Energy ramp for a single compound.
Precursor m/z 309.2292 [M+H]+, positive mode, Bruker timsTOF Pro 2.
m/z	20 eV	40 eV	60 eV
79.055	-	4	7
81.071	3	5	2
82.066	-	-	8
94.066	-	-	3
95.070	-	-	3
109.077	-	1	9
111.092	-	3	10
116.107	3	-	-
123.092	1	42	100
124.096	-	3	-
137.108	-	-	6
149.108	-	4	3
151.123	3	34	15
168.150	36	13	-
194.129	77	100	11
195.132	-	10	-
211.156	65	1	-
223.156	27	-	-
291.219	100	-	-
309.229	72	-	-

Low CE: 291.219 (C16H27N4O+) most intense. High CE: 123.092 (C7H11N2+) most intense.
{"fragments": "291.219 C16H27N4O+, 223.156 C11H19N4O+, 211.156 C10H19N4O+, 194.129 C10H16N3O+, 168.150 C9H18N3+, 151.123 C9H15N2+, 123.092 C7H11N2+", "formula": "C16H28N4O2", "smiles": "Cc1nn(C)c(C)c1CCCNC(=O)NCCC1(O)CCC1", "name": "3-[2-(1-hydroxycyclobutyl)ethyl]-1-[3-(1,3,5-trimethyl-1H-pyrazol-4-yl)propyl]urea"}
